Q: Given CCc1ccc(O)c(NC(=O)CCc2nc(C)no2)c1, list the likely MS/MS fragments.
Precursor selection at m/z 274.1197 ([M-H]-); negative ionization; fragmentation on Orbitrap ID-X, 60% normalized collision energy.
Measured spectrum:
41.9981 (7) CNO- | 121.0529 (20) C7H7NO- | 131.0372 (3) C8H5NO- | 136.0762 (100) C8H10NO- | 146.0607 (2) C9H8NO- | 147.0321 (2) C8H5NO2-
